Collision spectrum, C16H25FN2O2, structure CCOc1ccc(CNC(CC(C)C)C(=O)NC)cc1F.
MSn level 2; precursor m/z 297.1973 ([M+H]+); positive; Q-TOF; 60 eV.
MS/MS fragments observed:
No.	Peak m/z	I(rel)	Ion
1	125.040	100	C7H6FO+
2	77.040	48
3	105.034	23
Ion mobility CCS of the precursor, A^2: 176.2
